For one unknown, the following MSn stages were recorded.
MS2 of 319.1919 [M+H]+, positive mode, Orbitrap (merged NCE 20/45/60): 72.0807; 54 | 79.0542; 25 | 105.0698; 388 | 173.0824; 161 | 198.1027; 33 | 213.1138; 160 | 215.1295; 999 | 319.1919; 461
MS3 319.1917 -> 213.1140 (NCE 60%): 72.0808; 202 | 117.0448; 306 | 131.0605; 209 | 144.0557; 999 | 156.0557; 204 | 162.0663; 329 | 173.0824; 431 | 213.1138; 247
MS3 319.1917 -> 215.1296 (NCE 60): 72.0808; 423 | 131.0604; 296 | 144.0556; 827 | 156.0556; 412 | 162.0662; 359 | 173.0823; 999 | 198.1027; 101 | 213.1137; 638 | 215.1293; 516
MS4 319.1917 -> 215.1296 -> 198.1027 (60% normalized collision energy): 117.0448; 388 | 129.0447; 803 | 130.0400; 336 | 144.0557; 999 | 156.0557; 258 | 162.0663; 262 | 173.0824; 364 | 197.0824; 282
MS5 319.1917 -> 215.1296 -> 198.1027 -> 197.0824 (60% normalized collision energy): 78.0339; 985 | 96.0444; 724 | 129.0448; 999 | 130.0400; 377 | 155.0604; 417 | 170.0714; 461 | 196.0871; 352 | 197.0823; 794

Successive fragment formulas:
C20H23N4+ -(C8H10)-> C12H13N4+
C20H23N4+ -(C8H8)-> C12H15N4+ -(H3N)-> C12H12N3+
Assigned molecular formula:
C20H22N4
Compound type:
Organoheterocyclic compounds > Diazanaphthalenes > Benzodiazines
Give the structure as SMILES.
CC(Nc1nc(N2CCCC2)nc2ccccc12)c1ccccc1
Any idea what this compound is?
importazole
